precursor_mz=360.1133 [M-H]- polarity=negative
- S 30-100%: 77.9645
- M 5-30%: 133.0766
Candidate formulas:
C16H19N5O3S (-0.8 ppm), C13H17F2N5O5 (+2.2 ppm), C14H26Cl2FNO4 (-4.8 ppm), C12H20F4N3O3P (+7.6 ppm); 87 CHNOPSFCl formulas within 10 ppm
Give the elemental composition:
C16H19N5O3S
2D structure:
Cn1cc(C2CC2C(=O)Nc2ccc3c(c2)N(S(N)(=O)=O)CC3)cn1
Identify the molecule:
2-(1-methyl-1H-pyrazol-4-yl)-N-(1-sulfamoyl-2,3-dihydro-1H-indol-6-yl)cyclopropane-1-carboxamide
Which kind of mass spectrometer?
Bruker timsTOF Pro 2
Collision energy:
60 eV
CCS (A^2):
258.2
